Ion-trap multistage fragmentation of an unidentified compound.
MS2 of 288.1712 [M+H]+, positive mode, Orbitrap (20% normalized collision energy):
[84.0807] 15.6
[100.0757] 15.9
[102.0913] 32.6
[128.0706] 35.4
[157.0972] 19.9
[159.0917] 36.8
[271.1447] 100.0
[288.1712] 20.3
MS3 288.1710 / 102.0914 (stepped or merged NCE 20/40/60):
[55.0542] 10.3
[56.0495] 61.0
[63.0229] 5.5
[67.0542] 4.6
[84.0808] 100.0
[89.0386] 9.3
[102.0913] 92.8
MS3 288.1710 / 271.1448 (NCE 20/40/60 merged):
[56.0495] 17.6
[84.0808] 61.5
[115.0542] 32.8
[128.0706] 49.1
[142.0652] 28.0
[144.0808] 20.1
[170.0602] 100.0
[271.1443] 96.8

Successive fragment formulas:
C16H22N3O2+, minus C11H10N2O gives C5H12NO+
C16H22N3O2+, minus H3N gives C16H19N2O2+
- Chemical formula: C16H21N3O2
- Which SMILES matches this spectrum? c12ccccc1[nH]cc2CC(N)C(=O)N1CCCC(O)C1
